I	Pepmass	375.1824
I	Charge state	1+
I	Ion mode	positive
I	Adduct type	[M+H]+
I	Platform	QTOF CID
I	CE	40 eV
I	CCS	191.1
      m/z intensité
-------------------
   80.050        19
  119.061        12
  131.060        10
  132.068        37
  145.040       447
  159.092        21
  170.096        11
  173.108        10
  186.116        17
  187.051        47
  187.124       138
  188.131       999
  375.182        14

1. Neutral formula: C22H22N4O2
2. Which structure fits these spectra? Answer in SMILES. C1CCCN2c3ccccc3N(C(=O)c3c(-c4ccncc4)noc3C)CC12
